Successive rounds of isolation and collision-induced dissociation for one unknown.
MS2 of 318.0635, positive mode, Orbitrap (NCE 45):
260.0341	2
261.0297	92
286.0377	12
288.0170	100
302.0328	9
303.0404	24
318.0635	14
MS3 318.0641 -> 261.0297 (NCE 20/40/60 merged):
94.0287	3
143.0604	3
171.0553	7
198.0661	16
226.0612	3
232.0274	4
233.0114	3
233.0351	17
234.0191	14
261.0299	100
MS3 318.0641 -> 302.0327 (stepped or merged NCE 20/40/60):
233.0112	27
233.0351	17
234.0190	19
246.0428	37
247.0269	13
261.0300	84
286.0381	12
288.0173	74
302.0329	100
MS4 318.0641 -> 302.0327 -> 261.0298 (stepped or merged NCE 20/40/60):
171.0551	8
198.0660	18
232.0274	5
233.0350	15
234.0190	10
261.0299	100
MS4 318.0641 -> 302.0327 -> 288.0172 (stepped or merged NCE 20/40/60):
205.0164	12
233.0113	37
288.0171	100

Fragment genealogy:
C15H13ClN3O3+ -(CH4)-> C14H9ClN3O3+ -(C2HO)-> C12H8ClN3O2+
C15H13ClN3O3+ -(CH4)-> C14H9ClN3O3+ -(CH2)-> C13H7ClN3O3+
{"adduct": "[M+H]+", "formula": "C15H12ClN3O3", "smiles": "Clc1cc(-c2nc3ncccc3o2)cc(NC(C)=O)c1OC"}
